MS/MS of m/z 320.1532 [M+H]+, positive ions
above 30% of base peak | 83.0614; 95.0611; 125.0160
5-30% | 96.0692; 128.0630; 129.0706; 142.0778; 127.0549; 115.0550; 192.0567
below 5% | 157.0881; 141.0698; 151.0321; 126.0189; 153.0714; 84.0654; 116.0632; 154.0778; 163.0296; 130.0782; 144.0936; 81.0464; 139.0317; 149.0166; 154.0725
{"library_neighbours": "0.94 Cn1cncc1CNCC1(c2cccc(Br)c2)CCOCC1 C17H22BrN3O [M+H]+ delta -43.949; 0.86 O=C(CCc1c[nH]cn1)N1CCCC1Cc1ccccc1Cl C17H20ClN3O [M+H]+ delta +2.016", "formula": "C17H22ClN3O", "fragments": "142.0778 C11H10+, 129.0706 C10H9+, 128.0630 C10H8+, 127.0549 C10H7+, 125.0160 C7H6Cl+, 96.0692 C5H8N2+, 95.0611 C5H7N2+, 83.0614 C4H7N2+", "groups": "secondary amine; benzene ring; imidazole; aryl chloride", "smiles": "Cn1cncc1CNCC1(c2cccc(Cl)c2)CCOCC1", "instrument": "Bruker timsTOF Pro 2", "collision_energy": "60 eV", "ccs": "172.9"}
